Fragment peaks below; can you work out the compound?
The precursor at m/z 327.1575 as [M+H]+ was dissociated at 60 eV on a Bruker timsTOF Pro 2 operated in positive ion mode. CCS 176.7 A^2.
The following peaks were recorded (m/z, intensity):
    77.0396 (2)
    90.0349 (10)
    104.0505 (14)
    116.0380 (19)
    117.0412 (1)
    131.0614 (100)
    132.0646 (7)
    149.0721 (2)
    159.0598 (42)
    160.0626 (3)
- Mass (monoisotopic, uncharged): 326.1491
- Composition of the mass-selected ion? C16H19N6O2+
- Identify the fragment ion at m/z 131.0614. C8H7N2+
- Loss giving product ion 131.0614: C8H12N4O2
- Characteristic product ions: 77.0396 = phenyl
- Provide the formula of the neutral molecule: C16H18N6O2
- Sum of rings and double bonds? 11
- What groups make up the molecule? amide; methoxy; benzene ring; pyrrolidine; imidazole
- Candidate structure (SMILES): COC1CC(c2ncn[nH]2)N(C(=O)c2ccc3c(c2)ncn3C)C1
- What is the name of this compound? 5-[(2S,4R)-4-methoxy-2-(1H-1,2,4-triazol-5-yl)pyrrolidine-1-carbonyl]-1-methyl-1H-1,3-benzodiazole
